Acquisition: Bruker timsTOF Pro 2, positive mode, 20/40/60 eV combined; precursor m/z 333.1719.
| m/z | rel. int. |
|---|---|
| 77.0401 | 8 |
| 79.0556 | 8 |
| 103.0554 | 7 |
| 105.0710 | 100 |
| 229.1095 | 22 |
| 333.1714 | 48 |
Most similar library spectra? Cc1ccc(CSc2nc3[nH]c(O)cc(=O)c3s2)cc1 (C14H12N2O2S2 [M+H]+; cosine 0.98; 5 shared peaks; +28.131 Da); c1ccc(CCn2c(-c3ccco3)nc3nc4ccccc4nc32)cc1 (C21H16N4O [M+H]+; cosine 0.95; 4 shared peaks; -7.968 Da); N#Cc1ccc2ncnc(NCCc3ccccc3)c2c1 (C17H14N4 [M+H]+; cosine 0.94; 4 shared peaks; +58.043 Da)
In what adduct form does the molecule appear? [M+H]+
Formulas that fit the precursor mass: C18H25N2O2P (-2.2 ppm), C20H20N4O (+2.7 ppm), C10H18F2N10O (+3.9 ppm), C19H24O5 (+6.8 ppm), C17H24N4OS (-7.4 ppm); 42 CHNOPSFCl formulas within 10 ppm
Write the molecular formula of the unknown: C20H20N4O
What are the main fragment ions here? 229.1095 C12H13N4O+, 105.0710 C8H9+, 103.0554 C8H7+, 79.0556 C6H7+, 77.0401 C6H5+
How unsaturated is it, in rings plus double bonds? 13
Candidate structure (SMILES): CCCc1nc2c3ccccc3n(Cc3ccc(C)cc3)c(=O)n2n1
Compound: 6-[(4-methylphenyl)methyl]-2-propyl-5H,6H-[1,2,4]triazolo[1,5-c]quinazolin-5-one
